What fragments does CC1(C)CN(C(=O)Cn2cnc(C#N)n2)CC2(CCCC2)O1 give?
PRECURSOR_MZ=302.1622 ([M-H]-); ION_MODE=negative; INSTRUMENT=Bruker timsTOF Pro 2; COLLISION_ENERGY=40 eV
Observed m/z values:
big peaks (>30%): 93.021 [C3HN4-], 107.036 [C4H3N4-], 133.016 [C5HN4O-] | mid-size peaks (5-30%): 106.029, 151.026 | small peaks (<5%): 78.010 [C3N3-]
